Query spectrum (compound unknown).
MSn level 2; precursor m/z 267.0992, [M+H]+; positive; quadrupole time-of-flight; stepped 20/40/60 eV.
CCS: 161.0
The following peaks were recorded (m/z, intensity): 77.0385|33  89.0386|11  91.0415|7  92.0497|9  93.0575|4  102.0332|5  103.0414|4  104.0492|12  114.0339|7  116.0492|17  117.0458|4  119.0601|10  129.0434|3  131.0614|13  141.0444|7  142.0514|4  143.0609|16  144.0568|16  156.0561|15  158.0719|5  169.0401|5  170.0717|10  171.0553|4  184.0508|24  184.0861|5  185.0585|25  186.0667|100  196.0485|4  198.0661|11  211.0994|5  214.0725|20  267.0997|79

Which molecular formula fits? C13H10N6O. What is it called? 3-{4-oxo-7-phenyl-3H,4H,7H-pyrazolo[3,4-d][1,2,3]triazin-3-yl}propanenitrile. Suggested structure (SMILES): N#CCCn1nnc2c(cnn2-c2ccccc2)c1=O.
